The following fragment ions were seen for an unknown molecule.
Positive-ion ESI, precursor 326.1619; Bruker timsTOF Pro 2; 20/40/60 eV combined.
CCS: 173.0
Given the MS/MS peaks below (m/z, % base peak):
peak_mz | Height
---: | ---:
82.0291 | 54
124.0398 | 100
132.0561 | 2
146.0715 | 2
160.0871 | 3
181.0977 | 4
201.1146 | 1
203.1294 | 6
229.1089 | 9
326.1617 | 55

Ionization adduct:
[M+H]+
Which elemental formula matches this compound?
C17H19N5O2
Anyone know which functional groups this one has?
amide; aniline nitrogen; nitrile; pyridine
Output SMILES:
n1oc(C)c(C(=O)N2CCCN(c3ncccc3C#N)CC2)c1C
So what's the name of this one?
2-[4-(3,5-dimethyl-1,2-oxazole-4-carbonyl)-1,4-diazepan-1-yl]pyridine-3-carbonitrile
